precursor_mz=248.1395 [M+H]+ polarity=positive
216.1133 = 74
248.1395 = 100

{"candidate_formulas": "C13H17N3O2 (+0.6 ppm), C10H18FN3O3 (-4.0 ppm), C8H18ClN7 (+4.1 ppm)", "formula": "C13H17N3O2", "fragments": "216.1133 C12H14N3O+", "neutral_losses": "CH4O (methanol) to 216.1133", "rdbe": "7", "groups": "methoxy; carbamate; benzene ring; imidazole", "name": "Parbendazole", "smiles": "CCCCc1ccc2nc(NC(=O)OC)[nH]c2c1", "instrument": "Orbitrap ID-X", "collision_energy": "20% (normalized)"}
